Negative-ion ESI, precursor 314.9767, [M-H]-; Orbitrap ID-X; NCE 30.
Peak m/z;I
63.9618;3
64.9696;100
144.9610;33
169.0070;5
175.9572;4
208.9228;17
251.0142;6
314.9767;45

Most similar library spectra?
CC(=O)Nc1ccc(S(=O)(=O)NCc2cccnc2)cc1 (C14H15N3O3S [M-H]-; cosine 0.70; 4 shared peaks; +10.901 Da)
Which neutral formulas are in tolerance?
C12H10Cl2N2O2S (-0.1 ppm), C9H4F4O8 (-0.8 ppm), C6H11ClF2O8S (+2.7 ppm), C7H13Cl2F3N2S2 (-3.0 ppm), C10H8F4O3S2 (-3.6 ppm); 44 CHNOPSFCl formulas within 5 ppm
Which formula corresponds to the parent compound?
C12H10Cl2N2O2S
Which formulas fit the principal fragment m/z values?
208.9228 C6H3Cl2O2S-; 169.0070 C6H5N2O2S-; 144.9610 C6H3Cl2-; 64.9696 HO2S-; 63.9618 O2S-
Molecular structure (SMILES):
O=S(=O)(NCc1ccncc1)c1cc(Cl)ccc1Cl
